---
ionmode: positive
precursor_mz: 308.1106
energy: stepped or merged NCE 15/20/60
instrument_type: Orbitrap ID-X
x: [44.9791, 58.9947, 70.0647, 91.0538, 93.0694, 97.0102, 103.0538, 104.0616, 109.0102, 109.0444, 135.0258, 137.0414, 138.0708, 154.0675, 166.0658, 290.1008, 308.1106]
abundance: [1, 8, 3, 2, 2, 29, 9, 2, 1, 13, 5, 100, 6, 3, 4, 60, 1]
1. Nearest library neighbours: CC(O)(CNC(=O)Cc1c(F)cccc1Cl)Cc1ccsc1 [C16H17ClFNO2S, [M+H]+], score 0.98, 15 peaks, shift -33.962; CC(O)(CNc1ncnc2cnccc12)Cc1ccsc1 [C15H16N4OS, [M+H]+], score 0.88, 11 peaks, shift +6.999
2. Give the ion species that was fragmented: [M+H]+
3. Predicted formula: C16H18FNO2S
4. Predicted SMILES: CC(O)(CNC(=O)Cc1ccc(F)cc1)Cc1ccsc1
